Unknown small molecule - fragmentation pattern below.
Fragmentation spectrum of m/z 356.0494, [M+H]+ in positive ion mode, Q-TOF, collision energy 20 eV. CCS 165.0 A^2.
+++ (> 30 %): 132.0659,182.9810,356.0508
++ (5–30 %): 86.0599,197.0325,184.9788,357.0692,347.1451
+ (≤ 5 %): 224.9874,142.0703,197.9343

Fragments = 182.9810 C8H8Br+, 132.0659 C5H10NO3+, 86.0599 C4H8NO+
Formula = C15H18BrNO4
Rdbe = 7
Groups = carboxylic acid; amide; benzene ring; morpholine; aryl bromide
Smiles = CC(CC(=O)N1CCOC(C(=O)O)C1)c1ccccc1Br
